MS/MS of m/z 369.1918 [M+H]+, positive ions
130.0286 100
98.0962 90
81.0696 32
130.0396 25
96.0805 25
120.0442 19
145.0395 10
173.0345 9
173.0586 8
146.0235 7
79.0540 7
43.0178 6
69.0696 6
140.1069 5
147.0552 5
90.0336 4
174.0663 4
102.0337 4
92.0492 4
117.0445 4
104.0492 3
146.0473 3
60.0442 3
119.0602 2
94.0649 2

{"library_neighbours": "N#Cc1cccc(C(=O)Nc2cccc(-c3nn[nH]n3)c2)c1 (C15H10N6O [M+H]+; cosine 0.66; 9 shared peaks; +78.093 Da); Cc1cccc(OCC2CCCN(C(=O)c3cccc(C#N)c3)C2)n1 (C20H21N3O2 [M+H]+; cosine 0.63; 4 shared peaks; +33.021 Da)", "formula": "C20H24N4O3", "fragments": "130.0286 C8H4NO+, 98.0962 C6H12N+, 81.0696 C6H9+", "smiles": "CC(=O)NC(c1nc(-c2ccc(C(=O)NC3CC3)cc2)no1)C1CCCC1", "instrument": "Orbitrap ID-X", "collision_energy": "NCE 60"}
